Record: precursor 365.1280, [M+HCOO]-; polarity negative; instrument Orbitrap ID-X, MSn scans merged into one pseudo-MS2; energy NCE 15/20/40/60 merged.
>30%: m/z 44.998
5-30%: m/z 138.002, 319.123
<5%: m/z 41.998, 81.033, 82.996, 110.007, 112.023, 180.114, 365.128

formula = C15H20N4O2S
smiles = O=C(NCc1cccs1)Nc1cnn(CC2CCCCO2)c1
